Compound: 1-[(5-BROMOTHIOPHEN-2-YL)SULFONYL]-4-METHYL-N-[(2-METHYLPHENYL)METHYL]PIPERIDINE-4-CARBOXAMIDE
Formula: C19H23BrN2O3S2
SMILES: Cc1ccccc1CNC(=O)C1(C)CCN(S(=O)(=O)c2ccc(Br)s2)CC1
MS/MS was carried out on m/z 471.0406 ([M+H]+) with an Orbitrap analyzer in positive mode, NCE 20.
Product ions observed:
mass_to_charge = 105.0696; rel_int = 1000; label = C8H9+,
mass_to_charge = 177.0693; rel_int = 20; label = C6H13N2O2S+,
mass_to_charge = 253.8938; rel_int = 32; label = C5H5BrNO2S2+,
mass_to_charge = 257.9946; rel_int = 71,
mass_to_charge = 319.9407; rel_int = 40; label = C10H11BrNO2S2+,
mass_to_charge = 321.9565; rel_int = 190; label = C10H13BrNO2S2+,
mass_to_charge = 349.9511; rel_int = 49; label = C11H13BrNO3S2+,
mass_to_charge = 364.9621; rel_int = 55; label = C11H14BrN2O3S2+,
mass_to_charge = 471.0398; rel_int = 34; label = C19H24BrN2O3S2+
